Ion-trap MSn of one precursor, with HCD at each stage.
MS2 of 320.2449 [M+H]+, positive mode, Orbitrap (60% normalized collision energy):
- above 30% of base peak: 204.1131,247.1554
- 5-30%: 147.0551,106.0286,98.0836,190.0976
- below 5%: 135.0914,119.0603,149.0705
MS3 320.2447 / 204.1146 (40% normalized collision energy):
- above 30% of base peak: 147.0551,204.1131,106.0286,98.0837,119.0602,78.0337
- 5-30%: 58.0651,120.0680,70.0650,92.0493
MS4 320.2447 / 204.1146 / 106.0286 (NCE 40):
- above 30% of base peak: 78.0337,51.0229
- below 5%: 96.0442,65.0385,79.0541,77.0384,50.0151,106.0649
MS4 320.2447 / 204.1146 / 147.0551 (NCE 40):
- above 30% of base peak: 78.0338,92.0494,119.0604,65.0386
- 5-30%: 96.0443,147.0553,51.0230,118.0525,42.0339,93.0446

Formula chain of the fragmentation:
C17H30N5O+, minus C6H16N2 gives C11H14N3O+, minus C5H10N2 gives C6H4NO+
C17H30N5O+, minus C6H16N2 gives C11H14N3O+, minus C3H7N gives C8H7N2O+
Q: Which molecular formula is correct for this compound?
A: C17H29N5O
Q: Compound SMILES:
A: CCN(CC)CCNC(=O)c1ccc(N2CCN(C)CC2)nc1
